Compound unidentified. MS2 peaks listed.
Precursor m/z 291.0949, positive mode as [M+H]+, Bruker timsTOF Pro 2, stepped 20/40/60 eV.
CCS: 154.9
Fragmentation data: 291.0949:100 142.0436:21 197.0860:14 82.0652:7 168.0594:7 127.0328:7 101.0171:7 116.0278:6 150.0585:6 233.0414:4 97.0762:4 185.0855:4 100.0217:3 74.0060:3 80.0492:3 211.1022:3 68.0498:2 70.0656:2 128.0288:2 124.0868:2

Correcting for [M+H]+, the parent compound comes out at 291.0949 - 1.0073 = 290.0876 Da.
At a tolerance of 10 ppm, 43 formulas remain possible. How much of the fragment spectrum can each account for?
C8H12F2N8S +0.9 ppm, 96%
C10H18N4O2S2 +1.7 ppm, 96%
C7H14ClF3N6O +2.2 ppm, 67%
Equal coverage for C10H18N4O2S2 and C8H12F2N8S in the MS/MS; the formula we report is C10H18N4O2S2 (+1.7 ppm, RDBE 4).
Observed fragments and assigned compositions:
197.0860 C8H13N4S+, loss of C2H6O2S
168.0594 C7H10N3S+, loss of C3H9NO2S
150.0585 C5H12NO2S+, loss of C5H7N3S
142.0436 C5H8N3S+, loss of C5H11NO2S
127.0328 C5H7N2S+, loss of C5H12N2O2S
116.0278 C3H6N3S+, loss of C7H13NO2S
101.0171 C3H5N2S+, loss of C7H14N2O2S
97.0762 C5H9N2+, loss of C5H10N2O2S2
82.0652 C5H8N+, loss of C5H11N3O2S2
Rough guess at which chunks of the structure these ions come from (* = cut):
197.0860 *CN1CCN(c2nc(C)ns2)CC1
168.0594 *CCN(CC*)c1nc(C)ns1
116.0278 *N(*)c1nc(C)ns1
101.0171 *c1nc(C)ns1
The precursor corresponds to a C10H18N4O2S2 species with structure Cc1nsc(N2CCN(CCS(C)(=O)=O)CC2)n1.
